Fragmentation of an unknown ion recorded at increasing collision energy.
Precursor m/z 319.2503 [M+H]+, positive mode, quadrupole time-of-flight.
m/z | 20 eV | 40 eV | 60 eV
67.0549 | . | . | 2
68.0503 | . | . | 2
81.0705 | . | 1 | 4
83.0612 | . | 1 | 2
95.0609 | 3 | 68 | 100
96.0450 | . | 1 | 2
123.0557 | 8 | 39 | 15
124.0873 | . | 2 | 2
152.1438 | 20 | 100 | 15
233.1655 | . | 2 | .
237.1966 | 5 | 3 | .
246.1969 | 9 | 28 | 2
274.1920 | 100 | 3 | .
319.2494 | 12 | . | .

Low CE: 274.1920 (C16H24N3O+) most intense. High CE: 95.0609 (C5H7N2+) most intense.
- Which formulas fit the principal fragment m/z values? 274.1920 C16H24N3O+; 246.1969 C15H24N3+; 152.1438 C10H18N+; 123.0557 C6H7N2O+; 95.0609 C5H7N2+
- Write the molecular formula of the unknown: C18H30N4O
- Give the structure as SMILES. CN(C)C(C(=O)N1CCC(C2CCCC2)CC1)c1cncn1C
